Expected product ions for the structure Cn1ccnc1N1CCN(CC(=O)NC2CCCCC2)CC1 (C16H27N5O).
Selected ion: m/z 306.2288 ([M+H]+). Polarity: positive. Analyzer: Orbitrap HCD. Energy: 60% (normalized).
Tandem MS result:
# m/z	height (%)	annotation
55.0539	2	C4H7+
70.0648	6	C4H8N+
80.0491	10	C5H6N+
82.0648	58	C5H8N+
83.0600	2	C4H7N2+
97.0757	2	C5H9N2+
98.0709	100	C4H8N3+
110.0709	6	C5H8N3+
122.0710	28	C6H8N3+
124.0866	32	C6H10N3+
136.0867	3	C7H10N3+
138.0898	3	C6H10N4+
148.0868	3	C8H10N3+
179.1292	27	C9H15N4+
